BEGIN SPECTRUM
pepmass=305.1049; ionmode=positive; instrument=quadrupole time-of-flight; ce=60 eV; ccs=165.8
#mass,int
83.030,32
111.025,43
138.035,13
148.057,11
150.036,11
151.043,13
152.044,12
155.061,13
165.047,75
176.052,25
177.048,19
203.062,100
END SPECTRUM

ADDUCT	[M+H]+
FORMULA	C14H13FN4O3
SMILES	Cc1noc(C2CC(O)CN2c2nc3cc(F)ccc3o2)n1
